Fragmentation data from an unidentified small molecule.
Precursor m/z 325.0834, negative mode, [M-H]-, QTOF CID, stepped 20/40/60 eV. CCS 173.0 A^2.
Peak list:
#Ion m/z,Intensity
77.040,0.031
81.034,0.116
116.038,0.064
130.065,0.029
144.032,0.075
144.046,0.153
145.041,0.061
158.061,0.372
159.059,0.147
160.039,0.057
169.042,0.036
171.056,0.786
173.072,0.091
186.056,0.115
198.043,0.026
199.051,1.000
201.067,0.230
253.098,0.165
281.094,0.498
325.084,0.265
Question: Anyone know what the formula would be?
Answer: C17H14N2O5
Question: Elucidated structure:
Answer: O=C1c2ccccc2N2C(=O)CCC2(C(=O)O)N1Cc1ccco1
